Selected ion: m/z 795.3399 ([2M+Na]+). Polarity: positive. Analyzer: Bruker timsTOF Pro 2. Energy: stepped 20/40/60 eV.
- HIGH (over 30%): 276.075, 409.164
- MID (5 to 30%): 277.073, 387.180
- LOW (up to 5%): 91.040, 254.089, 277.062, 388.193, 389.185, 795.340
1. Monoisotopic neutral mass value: 386.1743
2. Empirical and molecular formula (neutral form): C23H22N4O2
3. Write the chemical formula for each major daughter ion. 409.164 C23H22N4NaO2+; 276.075 C14H11N3NaO2+
4. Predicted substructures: amide; benzene ring; pyrazole
5. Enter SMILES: CC1Cc2ccccc2N1C(=O)c1cc(C(=O)N2c3ccccc3CC2C)[nH]n1
6. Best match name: 2-methyl-1-[5-(2-methyl-2,3-dihydro-1H-indole-1-carbonyl)-1H-pyrazole-3-carbonyl]-2,3-dihydro-1H-indole
